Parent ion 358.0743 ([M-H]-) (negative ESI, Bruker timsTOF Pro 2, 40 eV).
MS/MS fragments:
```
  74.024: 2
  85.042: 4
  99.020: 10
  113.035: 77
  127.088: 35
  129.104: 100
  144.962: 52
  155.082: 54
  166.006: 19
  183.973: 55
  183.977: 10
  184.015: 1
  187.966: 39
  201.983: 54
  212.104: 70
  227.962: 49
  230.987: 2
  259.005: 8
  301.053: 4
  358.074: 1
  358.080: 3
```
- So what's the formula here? C15H19Cl2N3O3
- What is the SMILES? CC(C)(C)NC(=O)CNC(=O)CNC(=O)c1ccc(Cl)c(Cl)c1
- What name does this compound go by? N-tert-butyl-2-{2-[(3,4-dichlorophenyl)formamido]acetamido}acetamide
